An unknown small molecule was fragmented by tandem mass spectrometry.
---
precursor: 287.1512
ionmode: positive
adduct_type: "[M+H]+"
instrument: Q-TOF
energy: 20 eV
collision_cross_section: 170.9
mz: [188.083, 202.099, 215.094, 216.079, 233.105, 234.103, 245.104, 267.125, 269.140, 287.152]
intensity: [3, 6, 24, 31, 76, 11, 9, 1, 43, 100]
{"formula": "C15H18N4O2", "smiles": "Cn1[nH]c(=O)c2c(C(=O)NCC3CC3)cc(C3CC3)nc21"}
